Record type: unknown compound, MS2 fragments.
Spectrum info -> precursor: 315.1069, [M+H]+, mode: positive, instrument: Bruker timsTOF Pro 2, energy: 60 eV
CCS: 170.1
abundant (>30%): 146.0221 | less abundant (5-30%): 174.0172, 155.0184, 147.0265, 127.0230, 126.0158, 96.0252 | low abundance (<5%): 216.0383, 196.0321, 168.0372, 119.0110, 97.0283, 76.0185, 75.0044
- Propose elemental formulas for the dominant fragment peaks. 196.0321 C8H4F2N3O+; 168.0372 C7H4F2N3+; 146.0221 C6H3F3N+
- Which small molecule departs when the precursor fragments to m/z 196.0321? C5H10FNO
- Give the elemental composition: C13H13F3N4O2
- Rings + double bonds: 8
- Resolved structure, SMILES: CC(=O)NC(C)(C)c1noc(-c2ccc(C(F)(F)F)nc2)n1
- Name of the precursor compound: N-(2-{5-[6-(trifluoromethyl)pyridin-3-yl]-1,2,4-oxadiazol-3-yl}propan-2-yl)acetamide
